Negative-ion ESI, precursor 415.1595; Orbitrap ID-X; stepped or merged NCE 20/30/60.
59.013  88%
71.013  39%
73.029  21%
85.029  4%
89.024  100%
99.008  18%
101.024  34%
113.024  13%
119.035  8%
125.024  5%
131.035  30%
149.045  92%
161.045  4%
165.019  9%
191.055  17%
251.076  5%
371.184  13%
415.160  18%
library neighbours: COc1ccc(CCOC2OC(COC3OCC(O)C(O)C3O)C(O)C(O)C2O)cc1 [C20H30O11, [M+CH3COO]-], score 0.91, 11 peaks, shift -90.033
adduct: [M-H]-
formula: C19H28O10
precursor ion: C19H27O10-
class: Carbohydrates and carbohydrate conjugates
np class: Shikimates and Phenylpropanoids; Phenylethanoids (C6-C2)
name: Icariside D1
smiles: OCC1(O)COC(OCC2OC(OCCc3ccccc3)C(O)C(O)C2O)C1O
reported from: Atractylodes lancea, Atractylodes japonica and others
